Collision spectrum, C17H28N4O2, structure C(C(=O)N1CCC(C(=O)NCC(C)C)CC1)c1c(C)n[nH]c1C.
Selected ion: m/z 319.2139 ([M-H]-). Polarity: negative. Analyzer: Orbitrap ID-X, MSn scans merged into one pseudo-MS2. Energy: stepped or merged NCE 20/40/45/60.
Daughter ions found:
strong (>30%): 159.0662 183.1502 319.2141
medium (5-30%): 41.9981 107.0614 115.0764 135.0564 152.0827 176.0828 181.1345
weak (<5%): 125.0717 160.0516 220.1445
